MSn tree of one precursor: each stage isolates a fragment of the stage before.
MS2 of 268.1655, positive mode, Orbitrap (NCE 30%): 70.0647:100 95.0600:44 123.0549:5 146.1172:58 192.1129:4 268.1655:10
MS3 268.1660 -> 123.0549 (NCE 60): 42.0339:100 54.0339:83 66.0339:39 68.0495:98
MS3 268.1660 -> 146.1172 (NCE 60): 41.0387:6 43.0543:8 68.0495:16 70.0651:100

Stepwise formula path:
C13H22N3O3+ -(C7H15NO2)-> C6H7N2O+
C13H22N3O3+ -(C6H6N2O)-> C7H16NO2+
Question: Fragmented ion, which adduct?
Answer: [M+H]+
Question: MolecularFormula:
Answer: C13H21N3O3
Question: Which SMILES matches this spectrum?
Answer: COCCOC1CCN(C(=O)Cc2cnn(C)c2)C1
